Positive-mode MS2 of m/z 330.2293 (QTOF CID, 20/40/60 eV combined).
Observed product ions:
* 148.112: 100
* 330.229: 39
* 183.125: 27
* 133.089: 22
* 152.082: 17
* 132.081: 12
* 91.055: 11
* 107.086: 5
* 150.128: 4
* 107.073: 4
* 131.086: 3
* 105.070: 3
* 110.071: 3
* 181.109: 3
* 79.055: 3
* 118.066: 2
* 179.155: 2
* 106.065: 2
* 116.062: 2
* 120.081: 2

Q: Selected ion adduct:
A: [M+H]+
Q: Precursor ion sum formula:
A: C18H28N5O+
Q: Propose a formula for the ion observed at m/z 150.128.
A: C10H16N+
Q: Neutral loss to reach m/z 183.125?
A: C10H13N
Q: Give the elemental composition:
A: C18H27N5O
Q: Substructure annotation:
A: tertiary amine, pyridine
Q: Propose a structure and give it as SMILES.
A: Cc1nc(C(C)C)ccc1CN(C)CC1OCCC1c1ncn[nH]1
